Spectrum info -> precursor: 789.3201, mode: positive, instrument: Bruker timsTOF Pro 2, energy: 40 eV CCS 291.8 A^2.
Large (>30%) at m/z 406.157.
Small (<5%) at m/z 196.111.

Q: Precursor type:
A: [2M+Na]+
Q: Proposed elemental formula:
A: C21H25N3O2S
Q: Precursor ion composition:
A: C42H50N6NaO4S2+
Q: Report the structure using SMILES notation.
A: c1ccc(C2N(C(=O)Nc3ncc(C4CCOCC4)s3)CC23CCC3)cc1
